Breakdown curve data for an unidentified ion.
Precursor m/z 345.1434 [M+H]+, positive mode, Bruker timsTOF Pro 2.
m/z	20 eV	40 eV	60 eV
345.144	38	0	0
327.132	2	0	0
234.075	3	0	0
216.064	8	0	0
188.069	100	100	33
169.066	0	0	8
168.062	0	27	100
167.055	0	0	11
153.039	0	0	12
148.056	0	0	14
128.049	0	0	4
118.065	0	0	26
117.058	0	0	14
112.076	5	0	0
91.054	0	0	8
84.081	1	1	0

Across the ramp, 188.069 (C9H9F3N+) is the base peak at the low end and 168.062 (C9H8F2N+) at the high end.
Formula: C16H19F3N2O3
Smiles: CC(C)(C(=O)N1CCCC(C(=O)O)C1)c1cccc(C(F)(F)F)n1
